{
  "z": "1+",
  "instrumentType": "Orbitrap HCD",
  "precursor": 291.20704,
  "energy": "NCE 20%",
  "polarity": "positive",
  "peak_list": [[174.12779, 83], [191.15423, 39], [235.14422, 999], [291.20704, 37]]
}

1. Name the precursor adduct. [M+H]+
2. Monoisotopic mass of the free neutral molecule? 290.1994
3. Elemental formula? C17H26N2O2
4. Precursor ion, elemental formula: C17H27N2O2+
5. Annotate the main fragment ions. 235.14422 C13H19N2O2+, 191.15423 C12H19N2+, 174.12779 C12H16N+
6. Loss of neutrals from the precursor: C4H8 (butene) to 235.14422, C5H8O2 (a Boc group, as isobutene + CO2) to 191.15423
7. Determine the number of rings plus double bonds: 6
8. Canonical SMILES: CN1CC(NC(=O)OC(C)(C)C)CC(c2ccccc2)C1
